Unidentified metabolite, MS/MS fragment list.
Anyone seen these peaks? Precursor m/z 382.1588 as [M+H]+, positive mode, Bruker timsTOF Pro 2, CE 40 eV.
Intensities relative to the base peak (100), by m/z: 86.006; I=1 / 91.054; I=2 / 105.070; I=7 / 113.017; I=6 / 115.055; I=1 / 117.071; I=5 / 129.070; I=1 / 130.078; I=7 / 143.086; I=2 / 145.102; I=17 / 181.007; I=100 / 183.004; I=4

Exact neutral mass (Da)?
381.1511
Deduce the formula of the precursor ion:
C21H24N3O2S+
Which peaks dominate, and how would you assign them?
181.007 C7H5N2O2S+; 145.102 C11H13+; 130.078 C10H10+; 117.071 C9H9+; 113.017 C4H5N2S+; 105.070 C8H9+
Determine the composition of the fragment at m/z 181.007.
C7H5N2O2S+
What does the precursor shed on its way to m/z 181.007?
C14H19N
Any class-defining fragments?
91.054 = benzyl/tropylium
Which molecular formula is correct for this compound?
C21H23N3O2S
Hydrogen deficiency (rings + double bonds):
12
Substructure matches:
amide; thioether; benzene ring; pyrimidine
Elucidated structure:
Cc1ccccc1C1CC(N(C(=O)c2cnc3n(c2=O)CCS3)C2CC2)C1
